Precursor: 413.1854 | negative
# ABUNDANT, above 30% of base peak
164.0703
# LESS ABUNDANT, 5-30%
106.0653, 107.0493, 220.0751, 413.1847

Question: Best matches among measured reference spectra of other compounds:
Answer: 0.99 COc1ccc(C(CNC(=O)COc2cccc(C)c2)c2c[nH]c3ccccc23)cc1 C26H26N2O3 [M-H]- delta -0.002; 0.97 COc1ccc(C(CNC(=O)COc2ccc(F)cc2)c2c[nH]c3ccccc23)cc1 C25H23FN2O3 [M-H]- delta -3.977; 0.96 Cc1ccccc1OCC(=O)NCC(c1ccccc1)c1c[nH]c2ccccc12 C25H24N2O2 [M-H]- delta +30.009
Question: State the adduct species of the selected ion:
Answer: [M-H]-
Question: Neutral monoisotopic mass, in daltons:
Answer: 414.1943
Question: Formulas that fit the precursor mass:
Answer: C11H24F6N8O2 (+0.1 ppm), C17H32ClFN2O6 (-1.5 ppm), C21H27ClN6O (-2.0 ppm), C18H36ClO6P (-2.7 ppm), C26H26N2O3 (-4.0 ppm); 58 CHNOPSFCl formulas within 5 ppm
Question: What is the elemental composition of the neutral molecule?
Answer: C26H26N2O3
Question: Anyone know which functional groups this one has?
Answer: amide, methoxy, benzene ring, indole
Question: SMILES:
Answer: c1(C(CNC(=O)COc2ccccc2C)c2ccc(OC)cc2)c[nH]c2ccccc12
Question: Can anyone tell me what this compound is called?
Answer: N-[2-(1H-indol-3-yl)-2-(4-methoxyphenyl)ethyl]-2-(2-methylphenoxy)acetamide
Question: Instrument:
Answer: Orbitrap ID-X
Question: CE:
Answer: NCE 30
